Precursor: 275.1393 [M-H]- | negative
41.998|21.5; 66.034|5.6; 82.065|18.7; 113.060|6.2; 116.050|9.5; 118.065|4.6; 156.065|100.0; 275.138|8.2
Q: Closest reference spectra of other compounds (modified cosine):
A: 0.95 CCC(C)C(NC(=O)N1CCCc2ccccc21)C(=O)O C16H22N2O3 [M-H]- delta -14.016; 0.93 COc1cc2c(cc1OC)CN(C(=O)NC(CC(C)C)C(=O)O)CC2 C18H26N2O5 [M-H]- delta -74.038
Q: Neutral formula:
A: C15H20N2O3
Q: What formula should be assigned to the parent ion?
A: C15H19N2O3-
Q: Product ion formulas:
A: 156.065 C7H10NO3-, 118.065 C8H8N-, 116.050 C8H6N-, 113.060 C6H9O2-, 82.065 C5H8N-, 66.034 C4H4N-, 41.998 CNO-
Q: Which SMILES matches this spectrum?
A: CC(C)CC(NC(=O)N1CCc2ccccc21)C(=O)O
Q: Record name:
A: (Indoline-1-carbonyl)-L-leucine
Q: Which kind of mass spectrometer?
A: Orbitrap ID-X
Q: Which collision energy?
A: merged NCE 15/20/60
